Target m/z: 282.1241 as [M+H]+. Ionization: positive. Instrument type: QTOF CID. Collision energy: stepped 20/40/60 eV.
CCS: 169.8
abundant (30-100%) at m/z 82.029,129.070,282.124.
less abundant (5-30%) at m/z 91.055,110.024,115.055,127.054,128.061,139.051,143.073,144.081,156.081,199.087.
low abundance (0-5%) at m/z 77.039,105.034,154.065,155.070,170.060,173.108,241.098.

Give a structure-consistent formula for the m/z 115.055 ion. C9H7+
What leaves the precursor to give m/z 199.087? C4H5NO
Which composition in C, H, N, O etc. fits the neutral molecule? C16H15N3O2
Translate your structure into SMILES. Cc1cc(C(=O)N2CC(C#N)C(c3ccccc3)C2)on1
